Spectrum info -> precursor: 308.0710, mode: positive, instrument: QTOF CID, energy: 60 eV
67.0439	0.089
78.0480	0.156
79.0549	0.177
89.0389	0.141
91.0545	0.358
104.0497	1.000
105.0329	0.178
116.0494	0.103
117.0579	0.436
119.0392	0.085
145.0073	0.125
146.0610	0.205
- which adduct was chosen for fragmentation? [M+H-H2O]+
- Which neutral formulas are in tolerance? C10H17Cl2F4N3 (+2.2 ppm), C13H15N3O5S (+3.2 ppm), C12H17ClFNO6 (+4.4 ppm), C16H11F4NO2 (+5.2 ppm); 76 CHNOPSFCl formulas within 10 ppm
- Predicted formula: C13H15N3O5S
- Give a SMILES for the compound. Cc1[nH]ncc1S(=O)(=O)N(CCO)c1ccccc1C(=O)O
- Compound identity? 2-[N-(2-hydroxyethyl)-5-methyl-1H-pyrazole-4-sulfonamido]benzoic acid
